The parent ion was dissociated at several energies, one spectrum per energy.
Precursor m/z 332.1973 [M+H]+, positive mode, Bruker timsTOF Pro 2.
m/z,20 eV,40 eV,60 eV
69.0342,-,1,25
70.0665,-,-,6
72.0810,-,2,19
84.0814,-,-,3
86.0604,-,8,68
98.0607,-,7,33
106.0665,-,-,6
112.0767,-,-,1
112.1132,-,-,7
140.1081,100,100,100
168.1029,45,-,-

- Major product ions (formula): 168.1029 C9H14NO2+; 140.1081 C8H14NO+; 98.0607 C5H8NO+; 86.0604 C4H8NO+; 72.0810 C4H10N+; 69.0342 C4H5O+
- Best-fit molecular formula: C18H25N3O3
- Molecular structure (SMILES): CC(C)C(C(=O)N(C)Cc1ccc(C(N)=O)cc1)N1CCCC1=O
